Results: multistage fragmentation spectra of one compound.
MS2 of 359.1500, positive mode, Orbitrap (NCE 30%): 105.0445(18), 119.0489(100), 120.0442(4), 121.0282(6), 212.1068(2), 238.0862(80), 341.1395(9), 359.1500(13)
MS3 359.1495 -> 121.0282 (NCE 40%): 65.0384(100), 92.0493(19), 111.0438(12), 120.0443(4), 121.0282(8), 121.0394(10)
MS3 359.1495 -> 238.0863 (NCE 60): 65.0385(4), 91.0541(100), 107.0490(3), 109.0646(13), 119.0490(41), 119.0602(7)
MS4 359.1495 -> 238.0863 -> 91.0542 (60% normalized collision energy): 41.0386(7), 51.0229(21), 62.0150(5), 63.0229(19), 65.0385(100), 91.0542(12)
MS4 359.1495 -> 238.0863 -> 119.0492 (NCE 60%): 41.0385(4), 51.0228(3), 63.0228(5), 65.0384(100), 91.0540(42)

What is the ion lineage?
C21H19N4O2+ -(C6H7N3)-> C15H12NO2+ -(C8H5NO2)-> C7H7+
C21H19N4O2+ -(C6H7N3)-> C15H12NO2+ -(C7H5NO)-> C8H7O+
adduct: [M+H]+
formula: C21H18N4O2
smiles: Cc1cccc(C(=O)Nc2ccc(C(=O)NN=Cc3cccnc3)cc2)c1
